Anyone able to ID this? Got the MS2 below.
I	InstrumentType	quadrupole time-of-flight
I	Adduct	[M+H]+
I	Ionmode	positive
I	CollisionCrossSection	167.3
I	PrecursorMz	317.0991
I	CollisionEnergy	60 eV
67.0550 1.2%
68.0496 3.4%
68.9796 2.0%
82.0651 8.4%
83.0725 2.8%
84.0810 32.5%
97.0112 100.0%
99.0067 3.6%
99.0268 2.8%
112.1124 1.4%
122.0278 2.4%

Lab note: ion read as [M+H]+, so M = 317.0991 - 1.0073 = 316.0918 Da.
Formula: C13H20N2O3S2, +0.9 ppm, RDBE 5 (one of 65 candidates at 10 ppm).
Annotated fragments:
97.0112 C5H5S+, loss of C8H16N2O3S
84.0810 C5H10N+, loss of C8H11NO3S2; tetrahydropyridinium (piperidine type)
82.0651 C5H8N+, loss of C8H13NO3S2
68.0496 C4H6N+, loss of C9H15NO3S2
Rough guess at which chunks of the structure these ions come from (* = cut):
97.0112 *Cc1cccs1
84.0810 *C1CCN(*)CC1
82.0651 *C1CCN(*)CC1
The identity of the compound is CCS(=O)(=O)N1CCC(NC(=O)Cc2cccs2)CC1, formula C13H20N2O3S2.
